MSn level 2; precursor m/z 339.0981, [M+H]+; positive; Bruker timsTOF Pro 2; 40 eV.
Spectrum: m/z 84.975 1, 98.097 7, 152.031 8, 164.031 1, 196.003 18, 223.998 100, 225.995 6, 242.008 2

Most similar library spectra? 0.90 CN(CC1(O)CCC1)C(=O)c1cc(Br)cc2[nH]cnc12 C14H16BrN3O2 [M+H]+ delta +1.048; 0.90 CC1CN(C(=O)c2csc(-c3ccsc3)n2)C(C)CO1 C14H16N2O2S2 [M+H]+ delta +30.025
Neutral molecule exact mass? 338.0901
Q: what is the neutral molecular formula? C16H16F2N2O2S
Fragmentation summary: 223.998 C10H4F2NOS+; 196.003 C9H4F2NS+; 98.097 C6H12N+
Inferred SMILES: CC1CN(C(=O)c2csc(-c3c(F)cccc3F)n2)CC(C)O1
